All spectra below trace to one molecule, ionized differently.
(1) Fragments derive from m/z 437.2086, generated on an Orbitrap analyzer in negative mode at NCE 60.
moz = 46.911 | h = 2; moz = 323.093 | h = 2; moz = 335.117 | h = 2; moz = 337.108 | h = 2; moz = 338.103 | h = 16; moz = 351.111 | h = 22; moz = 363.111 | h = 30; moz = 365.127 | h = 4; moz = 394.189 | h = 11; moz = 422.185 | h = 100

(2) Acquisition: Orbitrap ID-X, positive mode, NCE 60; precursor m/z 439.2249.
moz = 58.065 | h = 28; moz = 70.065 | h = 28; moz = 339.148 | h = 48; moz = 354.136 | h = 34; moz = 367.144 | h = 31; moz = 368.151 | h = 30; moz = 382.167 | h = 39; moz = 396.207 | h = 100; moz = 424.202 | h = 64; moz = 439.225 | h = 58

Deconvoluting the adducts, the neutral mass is 438.2159 from 437.2086 as [M-H]-; 438.2176 from 439.2249 as [M+H]+.
- State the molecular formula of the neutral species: C26H26N6O
- Fragment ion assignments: from the [M-H]- precursor, 422.185 C25H22N6O-, 365.127 C22H15N5O-, 363.111 C22H13N5O-, 351.111 C21H13N5O-, 338.103 C20H12N5O-
- Annotation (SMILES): COc1ccc(-c2nc3ccc(-c4nc5ccc(N6CCN(C)CC6)cc5[nH]4)cc3[nH]2)cc1
